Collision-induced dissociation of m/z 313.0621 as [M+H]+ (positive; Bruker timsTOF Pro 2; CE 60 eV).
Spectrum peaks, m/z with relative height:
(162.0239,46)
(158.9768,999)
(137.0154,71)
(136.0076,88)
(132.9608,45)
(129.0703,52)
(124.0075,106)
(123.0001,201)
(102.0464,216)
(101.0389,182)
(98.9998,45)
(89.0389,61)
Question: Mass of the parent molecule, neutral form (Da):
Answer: 312.0545
Question: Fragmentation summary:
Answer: 158.9768 C7H5Cl2+, 137.0154 C8H6Cl+, 136.0076 C8H5Cl+, 124.0075 C7H5Cl+, 123.0001 C7H4Cl+, 102.0464 C8H6+, 101.0389 C8H5+, 89.0389 C7H5+
Question: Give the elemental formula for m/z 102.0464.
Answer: C8H6+
Question: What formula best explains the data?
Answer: C13H14Cl2N4O
Question: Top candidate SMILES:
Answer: CC(=O)NCc1cn(CCc2cc(Cl)ccc2Cl)nn1
